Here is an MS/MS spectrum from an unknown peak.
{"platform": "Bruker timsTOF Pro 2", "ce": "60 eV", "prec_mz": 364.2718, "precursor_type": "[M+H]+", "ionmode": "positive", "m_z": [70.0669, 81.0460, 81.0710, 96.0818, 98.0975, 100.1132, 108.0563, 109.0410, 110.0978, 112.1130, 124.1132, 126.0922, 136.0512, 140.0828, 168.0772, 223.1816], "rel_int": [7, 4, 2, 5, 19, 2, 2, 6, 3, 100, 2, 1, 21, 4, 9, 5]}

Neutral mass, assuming [M+H]+: 364.2718 - 1.0073 = 363.2645 Da.
Candidates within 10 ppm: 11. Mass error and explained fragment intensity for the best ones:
C19H33N5O2 +3.0 ppm, 100%
C14H34ClN9 +5.4 ppm, 92%
C17H32F3N5 +9.8 ppm, 96%
C19H33N5O2 explains m/z 109.0410 as C5H5N2O+, a fragment for which C17H32F3N5 has no subformula.
Given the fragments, C19H33N5O2 is the most plausible formula (+3.0 ppm; RDBE 6).
The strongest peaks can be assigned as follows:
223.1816 C13H23N2O+, loss of C6H11N3O
168.0772 C7H10N3O2+, loss of C12H24N2
136.0512 C6H6N3O+, loss of C13H28N2O
112.1130 C7H14N+, loss of C12H20N4O2
109.0410 C5H5N2O+, loss of C14H29N3O
98.0975 C6H12N+, loss of C13H22N4O2
70.0669 C4H8N+, loss of C15H26N4O2
Fragment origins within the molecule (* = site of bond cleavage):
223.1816 *C(=O)N1CCCC(CN2CCC(C)CC2)C1
168.0772 *C(=O)Nc1cnn(CCOC)c1
136.0512 *CCn1cc(NC(*)=O)cn1
112.1130 *CN1CCC(C)CC1
Correct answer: COCCn1cc(NC(=O)N2CCCC(CN3CCC(C)CC3)C2)cn1 with formula C19H33N5O2
